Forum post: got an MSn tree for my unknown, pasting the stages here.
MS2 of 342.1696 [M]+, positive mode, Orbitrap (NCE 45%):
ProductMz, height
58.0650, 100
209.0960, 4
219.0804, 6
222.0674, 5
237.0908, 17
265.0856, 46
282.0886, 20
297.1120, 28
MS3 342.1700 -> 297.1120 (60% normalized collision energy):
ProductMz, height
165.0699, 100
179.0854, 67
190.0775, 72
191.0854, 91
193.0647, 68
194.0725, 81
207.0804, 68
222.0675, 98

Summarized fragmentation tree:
C20H24NO4+ -(C2H7N)-> C18H17O4+
What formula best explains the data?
C20H24NO4+
Class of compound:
Alkaloids and derivatives > Aporphines
Proposed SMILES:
COc1ccc2c(c1O)-c1c(O)c(OC)cc3c1C(C2)[N+](C)(C)CC3
Name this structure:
Magnoflorine
